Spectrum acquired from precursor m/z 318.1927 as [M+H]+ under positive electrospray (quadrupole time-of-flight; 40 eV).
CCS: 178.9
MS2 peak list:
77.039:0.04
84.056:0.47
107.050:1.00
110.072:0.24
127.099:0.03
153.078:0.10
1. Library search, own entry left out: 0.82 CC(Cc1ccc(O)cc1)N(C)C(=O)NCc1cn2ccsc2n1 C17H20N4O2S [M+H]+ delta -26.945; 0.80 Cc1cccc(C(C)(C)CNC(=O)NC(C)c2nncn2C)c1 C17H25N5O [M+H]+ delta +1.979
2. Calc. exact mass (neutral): 317.1852
3. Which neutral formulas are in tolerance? C16H23N5O2 (+0.8 ppm), C15H28ClN3O2 (-5.0 ppm), C16H28FNO2S (+9.3 ppm), C13H27N5O2S (-9.8 ppm); 15 CHNOPSFCl formulas within 10 ppm
4. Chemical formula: C16H23N5O2
5. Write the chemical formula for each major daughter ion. 110.072 C5H8N3+, 107.050 C7H7O+, 84.056 C3H6N3+
6. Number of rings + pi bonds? 8
7. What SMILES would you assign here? CC(C)Oc1ccc(CNC(=O)NC(C)c2nncn2C)cc1
8. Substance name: 3-[1-(4-methyl-4H-1,2,4-triazol-3-yl)ethyl]-1-{[4-(propan-2-yloxy)phenyl]methyl}urea
